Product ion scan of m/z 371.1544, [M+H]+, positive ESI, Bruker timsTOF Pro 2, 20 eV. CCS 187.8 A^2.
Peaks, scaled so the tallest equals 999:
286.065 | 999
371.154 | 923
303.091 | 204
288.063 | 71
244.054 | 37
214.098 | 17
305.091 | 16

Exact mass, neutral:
370.1463
Precursor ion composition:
C19H23N4O2S+
Which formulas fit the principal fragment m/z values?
303.091 C14H15N4O2S+, 286.065 C14H12N3O2S+, 244.054 C12H10N3OS+
What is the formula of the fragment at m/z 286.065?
C14H12N3O2S+
Proposed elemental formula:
C19H22N4O2S
Structural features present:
amide, methoxy, thioether, benzene ring, pyridine
Suggested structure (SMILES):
c1c(C)c2ccc(OC)cc2n2c(SCC(=O)NC(C)C3CC3)nnc12
